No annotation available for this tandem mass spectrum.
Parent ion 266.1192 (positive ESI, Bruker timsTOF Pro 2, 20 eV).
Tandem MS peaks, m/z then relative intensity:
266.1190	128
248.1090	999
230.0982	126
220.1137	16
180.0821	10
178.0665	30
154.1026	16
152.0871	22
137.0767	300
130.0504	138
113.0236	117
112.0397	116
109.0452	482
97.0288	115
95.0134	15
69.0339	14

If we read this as [M+H]+, the neutral should be 266.1192 - 1.0073 = 265.1119 Da.
Formula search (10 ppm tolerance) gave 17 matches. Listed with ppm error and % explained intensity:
C7H16FN7OS -0.7 ppm, 59%
C14H16FNO3 +1.9 ppm, 94%
C12H18F3NS +2.7 ppm, 42%
C7H13F2N7O2 +7.7 ppm, 45%
m/z 137.0767 unexplained by C7H16FN7OS; explained by C14H16FNO3 as C9H10F+.
Going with C14H16FNO3 here - most fragments fit it, +1.9 ppm off, RDBE 7.
Going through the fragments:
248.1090 C14H15FNO2+, loss of water (H2O)
230.0982 C14H13FNO+, loss of two waters (H4O2)
137.0767 C9H10F+, loss of C5H7NO3
130.0504 C5H8NO3+, loss of C9H9F
113.0236 C5H5O3+, loss of C9H12FN
112.0397 C5H6NO2+, loss of C9H11FO
109.0452 C7H6F+, loss of C7H11NO3; fluorobenzyl
Proposed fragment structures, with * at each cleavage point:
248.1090 *C(=O)C1(C(=O)NC(C)Cc2ccccc2F)CC1
137.0767 *C(C)Cc1ccccc1F
130.0504 *NC(=O)C1(C(=O)O)CC1
113.0236 *C(=O)C1(C(=O)O)CC1
The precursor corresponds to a C14H16FNO3 species with structure CC(Cc1ccccc1F)NC(=O)C1(C(=O)O)CC1.
